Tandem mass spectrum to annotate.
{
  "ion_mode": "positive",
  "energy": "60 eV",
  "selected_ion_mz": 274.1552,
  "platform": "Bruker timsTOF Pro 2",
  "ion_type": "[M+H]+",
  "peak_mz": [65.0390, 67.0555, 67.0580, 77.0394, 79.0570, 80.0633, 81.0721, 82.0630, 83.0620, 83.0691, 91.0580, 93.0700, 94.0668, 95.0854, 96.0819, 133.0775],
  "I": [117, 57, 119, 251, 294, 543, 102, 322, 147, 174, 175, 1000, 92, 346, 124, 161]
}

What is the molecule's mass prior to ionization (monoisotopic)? 273.1477
Deduce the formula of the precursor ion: C15H20N3O2+
Best-fit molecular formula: C15H19N3O2
Structure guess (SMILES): CN(Cc1nc(-c2ccoc2)no1)C(C1CC1)C1CC1
Record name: (dicyclopropylmethyl)({[3-(furan-3-yl)-1,2,4-oxadiazol-5-yl]methyl})methylamine
